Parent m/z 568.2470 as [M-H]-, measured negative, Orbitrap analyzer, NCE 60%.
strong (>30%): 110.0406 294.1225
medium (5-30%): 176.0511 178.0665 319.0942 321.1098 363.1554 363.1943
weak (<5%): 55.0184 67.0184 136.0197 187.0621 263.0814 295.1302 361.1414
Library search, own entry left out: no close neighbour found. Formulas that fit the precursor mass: C27H41Cl2N5O4 (+1.3 ppm), C31H32FN7O3 (-1.4 ppm), C25H37ClFN7O5 (+2.5 ppm), C21H44FNO13S (+4.5 ppm); 198 CHNOPSFCl formulas within 5 ppm. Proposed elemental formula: C31H32FN7O3. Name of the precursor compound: CDK9-IN-8. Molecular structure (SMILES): CN(C)C(=O)c1cc2cnc(Nc3ccc(NC(=O)C4(C(=O)Nc5ccc(F)cc5)CC4)cc3)nc2n1C1CCCC1.
